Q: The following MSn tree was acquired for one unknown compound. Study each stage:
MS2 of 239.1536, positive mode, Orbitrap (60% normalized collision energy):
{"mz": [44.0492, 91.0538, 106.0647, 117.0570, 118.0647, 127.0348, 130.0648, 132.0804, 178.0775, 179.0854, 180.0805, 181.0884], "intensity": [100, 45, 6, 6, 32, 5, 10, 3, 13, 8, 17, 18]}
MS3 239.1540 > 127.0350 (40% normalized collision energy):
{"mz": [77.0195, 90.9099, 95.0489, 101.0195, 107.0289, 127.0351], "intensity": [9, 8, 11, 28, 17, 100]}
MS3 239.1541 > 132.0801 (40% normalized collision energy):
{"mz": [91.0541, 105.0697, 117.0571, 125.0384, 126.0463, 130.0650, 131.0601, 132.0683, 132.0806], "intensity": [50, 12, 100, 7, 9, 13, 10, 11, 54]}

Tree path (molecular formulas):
C16H19N2+ -(C7H9N)-> C9H10N+
1. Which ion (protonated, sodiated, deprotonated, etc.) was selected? [M+H]+
2. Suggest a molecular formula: C16H18N2
3. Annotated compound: Nomifensine
4. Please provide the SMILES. CN1Cc2c(N)cccc2C(c2ccccc2)C1
